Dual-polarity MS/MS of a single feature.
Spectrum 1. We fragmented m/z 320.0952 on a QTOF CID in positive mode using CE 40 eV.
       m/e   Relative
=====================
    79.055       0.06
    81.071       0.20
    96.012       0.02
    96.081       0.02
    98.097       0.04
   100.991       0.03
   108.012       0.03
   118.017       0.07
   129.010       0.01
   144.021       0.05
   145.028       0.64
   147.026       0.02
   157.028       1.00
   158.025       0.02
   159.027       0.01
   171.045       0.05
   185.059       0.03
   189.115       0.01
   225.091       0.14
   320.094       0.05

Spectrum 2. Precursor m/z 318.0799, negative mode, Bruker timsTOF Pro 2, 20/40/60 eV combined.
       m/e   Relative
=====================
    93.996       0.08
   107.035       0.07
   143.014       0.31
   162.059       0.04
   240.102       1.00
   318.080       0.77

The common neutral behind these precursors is 319.0879 from 320.0952 as [M+H]+, 319.0872 from 318.0799 as [M-H]-.
What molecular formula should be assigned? C11H18ClN5O2S. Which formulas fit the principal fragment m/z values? from the [M-H]- precursor, 240.102 C10H15ClN5-; 162.059 C6H12NO2S-; 107.035 C4H3N4-; 93.996 CH4NO2S-. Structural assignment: CS(=O)(=O)NC1CCCC1CNc1ncnc(N)c1Cl. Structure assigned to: N-(2-{[(6-amino-5-chloropyrimidin-4-yl)amino]methyl}cyclopentyl)methanesulfonamide.
